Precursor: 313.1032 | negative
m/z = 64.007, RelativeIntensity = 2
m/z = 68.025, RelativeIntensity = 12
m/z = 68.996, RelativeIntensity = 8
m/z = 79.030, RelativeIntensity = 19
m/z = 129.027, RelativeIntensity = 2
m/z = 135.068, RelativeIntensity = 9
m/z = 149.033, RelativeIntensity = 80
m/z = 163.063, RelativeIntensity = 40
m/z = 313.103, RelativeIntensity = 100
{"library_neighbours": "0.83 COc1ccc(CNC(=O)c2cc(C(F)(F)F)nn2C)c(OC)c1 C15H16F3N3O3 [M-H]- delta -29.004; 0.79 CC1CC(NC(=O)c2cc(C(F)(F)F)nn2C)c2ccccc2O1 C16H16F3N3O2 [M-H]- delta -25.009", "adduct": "[M-H]-", "formula": "C12H13F3N6O", "fragments": "163.063 C7H7N4O-; 149.033 C5H4F3N2-; 135.068 C6H7N4-; 79.030 C4H3N2-; 68.025 C2H2N3-", "smiles": "Cn1nc(C(F)(F)F)cc1C(=O)NC1CCCn2ncnc21", "instrument": "Bruker timsTOF Pro 2", "collision_energy": "stepped 20/40/60 eV", "ccs": "178.1"}
